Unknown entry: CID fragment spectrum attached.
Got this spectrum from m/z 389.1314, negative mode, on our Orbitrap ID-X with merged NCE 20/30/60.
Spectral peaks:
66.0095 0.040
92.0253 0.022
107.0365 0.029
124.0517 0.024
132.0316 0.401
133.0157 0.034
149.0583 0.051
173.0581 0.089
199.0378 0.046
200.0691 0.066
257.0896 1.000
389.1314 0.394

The [M-H]- assignment implies a neutral mass of 389.1314 + 1.0073 = 390.1387 Da.
72 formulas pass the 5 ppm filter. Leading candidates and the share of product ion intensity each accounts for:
C16H19FN8OS +0.1 ppm, 100%
C18H23ClN6S -1.7 ppm, 94%
C13H20F2N8O2S -2.9 ppm, 97%
C15H18N8O5 -3.4 ppm, 100%
Result: C15H18N8O5 (-3.4 ppm, RDBE 11). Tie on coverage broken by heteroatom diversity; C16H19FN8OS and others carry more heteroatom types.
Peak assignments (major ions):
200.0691 C8H6N7-, loss of C7H11NO5
132.0316 C5H2N5-, loss of C10H15N3O5
Compound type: Nucleosides, nucleotides, and analogues > Purine nucleosides
Verdict: Regadenoson, formula C15H18N8O5, SMILES CNC(=O)c1cnn(-c2nc(N)c3ncn(C4OC(CO)C(O)C4O)c3n2)c1.
